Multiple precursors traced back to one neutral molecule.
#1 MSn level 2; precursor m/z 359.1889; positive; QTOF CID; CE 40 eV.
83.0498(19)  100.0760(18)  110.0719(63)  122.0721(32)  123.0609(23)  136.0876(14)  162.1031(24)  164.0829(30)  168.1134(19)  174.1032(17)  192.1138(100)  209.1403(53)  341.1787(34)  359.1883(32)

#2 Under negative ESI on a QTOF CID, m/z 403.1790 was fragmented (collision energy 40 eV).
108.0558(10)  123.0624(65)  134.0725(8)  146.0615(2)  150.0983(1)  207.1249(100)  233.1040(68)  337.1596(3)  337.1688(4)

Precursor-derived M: 358.1816 from 359.1889 as [M+H]+, 358.1808 from 403.1790 as [M+HCOO]-.
FORMULA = C19H23FN4O2
FRAGMENTS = from the [M+HCOO]- precursor, 233.1040 C11H13N4O2-; 207.1249 C10H15N4O-; 134.0725 C7H8N3-; 123.0624 C8H8F-; 108.0558 C5H6N3-
SMILES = Cc1ccc(F)c(CC(=O)NC2CCOCC2Nc2ccnc(C)n2)c1
